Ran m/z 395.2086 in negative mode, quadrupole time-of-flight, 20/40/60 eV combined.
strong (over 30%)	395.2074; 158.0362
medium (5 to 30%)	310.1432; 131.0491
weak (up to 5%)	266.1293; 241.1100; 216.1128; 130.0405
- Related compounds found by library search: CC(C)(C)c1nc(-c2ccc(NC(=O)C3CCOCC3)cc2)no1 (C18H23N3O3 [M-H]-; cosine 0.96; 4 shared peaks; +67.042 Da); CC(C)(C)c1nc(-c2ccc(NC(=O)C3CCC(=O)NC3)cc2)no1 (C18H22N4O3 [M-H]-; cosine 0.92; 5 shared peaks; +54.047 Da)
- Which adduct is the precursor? [M-H]-
- Possible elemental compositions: C18H33FO8 (-0.2 ppm), C22H28N4O3 (-0.7 ppm), C14H32N6O5S (+1.0 ppm), C15H28N10OS (-2.4 ppm), C19H35ClF2N2S (-4.7 ppm); 64 CHNOPSFCl formulas within 10 ppm
- Assigned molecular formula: C22H28N4O3
- Give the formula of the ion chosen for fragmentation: C22H27N4O3-
- Propose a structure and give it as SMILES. CC(C)(C)c1nc(-c2ccc(NC(=O)C3CCN(C(=O)C4CC4)CC3)cc2)no1
